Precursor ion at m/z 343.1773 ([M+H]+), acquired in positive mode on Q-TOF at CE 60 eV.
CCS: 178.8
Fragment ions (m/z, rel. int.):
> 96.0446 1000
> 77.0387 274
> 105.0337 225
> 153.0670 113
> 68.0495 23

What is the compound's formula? C18H22N4O3. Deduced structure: Cn1cc(CN(C(=O)c2ccccc2)C2CCNC2)c(=O)n(C)c1=O.
